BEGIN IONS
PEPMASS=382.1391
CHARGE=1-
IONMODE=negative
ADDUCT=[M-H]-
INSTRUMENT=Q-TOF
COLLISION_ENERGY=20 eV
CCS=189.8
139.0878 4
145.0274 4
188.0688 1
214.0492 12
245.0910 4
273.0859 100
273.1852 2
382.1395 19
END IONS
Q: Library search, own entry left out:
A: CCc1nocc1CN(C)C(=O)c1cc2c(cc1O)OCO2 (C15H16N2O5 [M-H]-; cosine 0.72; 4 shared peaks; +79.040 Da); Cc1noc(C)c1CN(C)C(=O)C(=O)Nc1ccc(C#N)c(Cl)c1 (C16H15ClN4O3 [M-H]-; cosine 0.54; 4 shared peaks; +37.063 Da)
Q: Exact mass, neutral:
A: 383.1457
Q: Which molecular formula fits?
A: C18H20F3N3O3
Q: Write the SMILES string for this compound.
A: CN(Cc1c(C)noc1C)C(=O)C(=O)NC(C)c1cccc(C(F)(F)F)c1
